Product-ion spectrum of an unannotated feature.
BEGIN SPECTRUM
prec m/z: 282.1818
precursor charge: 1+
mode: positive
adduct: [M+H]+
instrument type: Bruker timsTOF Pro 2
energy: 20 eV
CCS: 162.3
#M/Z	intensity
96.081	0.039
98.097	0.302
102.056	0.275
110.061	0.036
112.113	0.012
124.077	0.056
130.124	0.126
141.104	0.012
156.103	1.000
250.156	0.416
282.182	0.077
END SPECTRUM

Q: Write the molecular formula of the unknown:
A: C14H23N3O3
Q: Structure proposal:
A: COC1CCCN(C(=O)NCCc2cc(C)no2)CC1
